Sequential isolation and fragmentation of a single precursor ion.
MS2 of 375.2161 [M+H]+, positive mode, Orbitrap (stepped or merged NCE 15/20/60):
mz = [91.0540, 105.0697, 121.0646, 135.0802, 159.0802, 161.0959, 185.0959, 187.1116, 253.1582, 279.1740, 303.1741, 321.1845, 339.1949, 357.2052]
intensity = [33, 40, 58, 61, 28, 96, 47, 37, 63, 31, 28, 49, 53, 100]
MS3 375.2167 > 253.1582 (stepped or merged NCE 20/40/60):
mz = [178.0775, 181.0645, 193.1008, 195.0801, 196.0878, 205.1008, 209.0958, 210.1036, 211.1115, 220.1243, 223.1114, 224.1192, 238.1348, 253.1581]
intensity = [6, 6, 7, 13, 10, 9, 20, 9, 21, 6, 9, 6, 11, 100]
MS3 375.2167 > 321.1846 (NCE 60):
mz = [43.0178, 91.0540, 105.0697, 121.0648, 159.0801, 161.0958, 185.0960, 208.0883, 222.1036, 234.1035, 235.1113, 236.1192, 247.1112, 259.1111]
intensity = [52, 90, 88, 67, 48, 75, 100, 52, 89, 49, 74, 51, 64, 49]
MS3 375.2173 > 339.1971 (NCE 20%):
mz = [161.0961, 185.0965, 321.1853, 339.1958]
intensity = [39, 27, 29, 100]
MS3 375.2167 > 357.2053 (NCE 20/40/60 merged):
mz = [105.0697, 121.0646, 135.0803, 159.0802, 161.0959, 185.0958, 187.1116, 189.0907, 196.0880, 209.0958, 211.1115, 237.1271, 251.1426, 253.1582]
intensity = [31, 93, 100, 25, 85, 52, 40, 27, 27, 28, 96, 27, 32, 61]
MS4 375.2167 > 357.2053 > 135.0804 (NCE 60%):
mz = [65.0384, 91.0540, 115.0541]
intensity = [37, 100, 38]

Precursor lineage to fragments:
C22H31O5+ -(C4H10O4)-> C18H21O+
C22H31O5+ -(H6O3)-> C22H25O2+
C22H31O5+ -(H4O2)-> C22H27O3+
C22H31O5+ -(H2O)-> C22H29O4+ -(C13H18O3)-> C9H11O+
Which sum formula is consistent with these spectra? C22H30O5. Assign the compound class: Hydroxysteroids. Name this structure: methylprednisolone. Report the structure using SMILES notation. CC1CC2C(C(O)CC3(C)C2CCC3(O)C(=O)CO)C2(C)C=CC(=O)C=C12.
